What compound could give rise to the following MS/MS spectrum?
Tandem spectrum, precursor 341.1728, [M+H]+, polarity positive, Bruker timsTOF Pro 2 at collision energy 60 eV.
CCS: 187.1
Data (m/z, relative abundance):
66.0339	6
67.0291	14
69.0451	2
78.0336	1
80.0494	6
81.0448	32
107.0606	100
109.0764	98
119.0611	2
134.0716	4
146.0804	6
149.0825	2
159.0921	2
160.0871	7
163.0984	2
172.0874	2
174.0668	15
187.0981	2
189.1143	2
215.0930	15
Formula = C17H20N6O2
Smiles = Cc1cc(C)nc(-n2cc(C(=O)OCCCn3cccn3)c(C)n2)n1
Name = 3-(1H-pyrazol-1-yl)propyl 1-(4,6-dimethylpyrimidin-2-yl)-3-methyl-1H-pyrazole-4-carboxylate
